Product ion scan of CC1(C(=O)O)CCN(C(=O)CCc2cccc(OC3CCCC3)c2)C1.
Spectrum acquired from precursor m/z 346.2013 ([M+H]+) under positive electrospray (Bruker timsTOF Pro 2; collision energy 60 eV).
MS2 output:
msms <- data.frame(mz_array = c(67.0545, 68.0499, 69.0577, 77.0388, 79.0544, 82.0653, 84.0810, 91.0545, 93.0702, 103.0545, 107.0494, 112.0760, 121.0651, 130.0868),
  intensity_array = c(3, 3, 2, 31, 4, 6, 100, 16, 15, 25, 56, 21, 49, 7),
  assignment = c("C5H7+", "C4H6N+", "C4H7N+", "C6H5+", "C6H7+", "C5H8N+", "C5H10N+", "C7H7+", "C7H9+", "C8H7+", "C7H7O+", "C6H10NO+", "C8H9O+", "C6H12NO2+"))
